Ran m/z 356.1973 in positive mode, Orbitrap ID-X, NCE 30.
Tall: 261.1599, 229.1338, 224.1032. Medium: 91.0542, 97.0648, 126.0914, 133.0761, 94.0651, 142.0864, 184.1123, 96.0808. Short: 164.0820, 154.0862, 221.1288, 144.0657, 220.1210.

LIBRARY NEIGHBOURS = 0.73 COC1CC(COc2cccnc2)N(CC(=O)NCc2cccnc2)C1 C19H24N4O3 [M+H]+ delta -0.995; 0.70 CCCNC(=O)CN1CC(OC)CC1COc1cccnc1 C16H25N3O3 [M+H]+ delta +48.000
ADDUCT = [M+H]+
FORMULA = C20H25N3O3
FRAGMENTS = 261.1599 C15H21N2O2+; 229.1338 C14H17N2O+; 126.0914 C7H12NO+; 97.0648 C6H9O+; 91.0542 C7H7+
DIAGNOSTIC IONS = 91.0542 = benzyl/tropylium
SMILES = COC1CC(COc2cccnc2)N(CC(=O)NCc2ccccc2)C1
